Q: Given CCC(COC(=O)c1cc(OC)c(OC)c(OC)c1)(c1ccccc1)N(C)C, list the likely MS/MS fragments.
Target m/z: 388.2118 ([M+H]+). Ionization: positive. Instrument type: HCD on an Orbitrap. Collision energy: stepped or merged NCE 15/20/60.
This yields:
mz,intensity,formula
46.065,618,C2H8N+
79.054,104,C6H7+
91.054,530,C7H7+
124.052,123,C7H8O2+
131.085,737,C10H11+
139.075,201,C8H11O2+
152.047,277,C8H8O3+
154.062,325,C8H10O3+
167.070,126,C9H11O3+
195.065,999,C10H11O4+
213.076,703,C10H13O5+
343.154,846,C20H23O5+
